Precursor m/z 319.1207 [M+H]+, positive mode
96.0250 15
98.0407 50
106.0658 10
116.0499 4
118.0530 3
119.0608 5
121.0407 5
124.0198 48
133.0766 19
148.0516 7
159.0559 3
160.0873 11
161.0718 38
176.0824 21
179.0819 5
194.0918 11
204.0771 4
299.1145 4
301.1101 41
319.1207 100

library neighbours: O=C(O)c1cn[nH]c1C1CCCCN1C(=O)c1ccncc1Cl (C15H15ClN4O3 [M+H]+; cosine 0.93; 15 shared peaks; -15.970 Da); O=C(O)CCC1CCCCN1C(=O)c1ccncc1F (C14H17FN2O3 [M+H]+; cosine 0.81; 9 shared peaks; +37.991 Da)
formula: C15H15FN4O3
fragments: 301.1101 C15H14FN4O2+; 194.0918 C9H12N3O2+; 176.0824 C9H10N3O+; 160.0873 C9H10N3+; 133.0766 C8H9N2+; 124.0198 C6H3FNO+; 98.0407 C5H5FN+; 96.0250 C5H3FN+
smiles: O=C(O)c1cn[nH]c1C1CCCCN1C(=O)c1ccncc1F
instrument: Bruker timsTOF Pro 2
collision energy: 20/40/60 eV combined
ccs: 171.8
